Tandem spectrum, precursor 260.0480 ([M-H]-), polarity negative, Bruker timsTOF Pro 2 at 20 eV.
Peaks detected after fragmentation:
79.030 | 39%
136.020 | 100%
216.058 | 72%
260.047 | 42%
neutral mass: 261.0550
precursor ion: C12H7FN3O3-
fragments: 216.058 C11H7FN3O-; 136.020 C7H3FNO-; 79.030 C4H3N2-
neutral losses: CO2 (carbon dioxide) to 216.058
formula: C12H8FN3O3
rdbe: 10
groups: carboxylic acid; amide; benzene ring; pyrimidine; aryl fluoride
smiles: O=C(Nc1ccc(F)c(C(=O)O)c1)c1cncnc1
name: 2-fluoro-5-(pyrimidine-5-amido)benzoic acid
